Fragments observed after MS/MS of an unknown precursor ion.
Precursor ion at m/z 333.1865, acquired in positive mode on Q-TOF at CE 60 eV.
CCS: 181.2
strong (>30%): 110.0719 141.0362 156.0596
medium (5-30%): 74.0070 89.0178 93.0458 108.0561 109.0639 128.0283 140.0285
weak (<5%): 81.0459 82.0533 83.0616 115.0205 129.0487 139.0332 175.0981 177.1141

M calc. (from [M+H]+): 333.1865 - 1.0073 = 332.1792 Da
Mass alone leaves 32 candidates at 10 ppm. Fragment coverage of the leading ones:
C13H25FN6OS -0.7 ppm, 86%
C16H24N6S +2.7 ppm, 85%
C13H28N6S2 -7.4 ppm, 84%
Fragment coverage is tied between C16H24N6S and C13H25FN6OS; the assignment is C16H24N6S (+2.7 ppm, RDBE 8).
The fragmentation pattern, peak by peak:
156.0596 C6H10N3S+, loss of C10H15N3
141.0362 C5H7N3S+, loss of C11H18N3
128.0283 C4H6N3S+, loss of C12H19N3
110.0719 C5H8N3+, loss of C11H17N3S
109.0639 C5H7N3+, loss of C11H18N3S
Output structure CSc1nnc(CCCNc2nccc(C)n2)n1C1CCCC1, formula C16H24N6S.
